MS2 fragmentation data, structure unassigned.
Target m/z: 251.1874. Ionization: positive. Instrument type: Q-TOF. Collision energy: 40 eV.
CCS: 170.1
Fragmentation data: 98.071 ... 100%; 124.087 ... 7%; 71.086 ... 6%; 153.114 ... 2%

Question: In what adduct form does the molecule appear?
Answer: [M+H]+
Question: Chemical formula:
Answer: C13H22N4O
Question: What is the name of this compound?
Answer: 1-[3-(3,5-dimethyl-1H-1,2,4-triazol-1-yl)azetidin-1-yl]-3-methylpentan-1-one
Question: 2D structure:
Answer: CCC(C)CC(=O)N1CC(n2nc(C)nc2C)C1
